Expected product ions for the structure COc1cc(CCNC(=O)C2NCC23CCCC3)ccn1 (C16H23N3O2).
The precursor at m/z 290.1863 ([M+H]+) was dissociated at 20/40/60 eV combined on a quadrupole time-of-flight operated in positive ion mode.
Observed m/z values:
mz = { 290.187, 155.119, 153.103, 136.077, 110.097, 104.051, 95.087, 77.040 };
intensity = { 31, 9, 10, 100, 14, 19, 7, 8 };
